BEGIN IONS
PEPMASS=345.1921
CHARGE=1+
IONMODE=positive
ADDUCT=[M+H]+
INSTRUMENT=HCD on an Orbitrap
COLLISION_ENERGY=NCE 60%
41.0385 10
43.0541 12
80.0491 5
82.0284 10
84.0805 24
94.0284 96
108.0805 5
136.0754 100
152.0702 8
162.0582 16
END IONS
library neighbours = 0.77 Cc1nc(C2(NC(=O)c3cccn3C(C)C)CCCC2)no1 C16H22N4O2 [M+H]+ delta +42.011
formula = C18H24N4O3
fragments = 136.0754 C8H10NO+; 94.0284 C5H4NO+; 43.0541 C3H7+
smiles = CCCn1cccc1C(=O)N1CCC2CCC21c1nnc(COC)o1
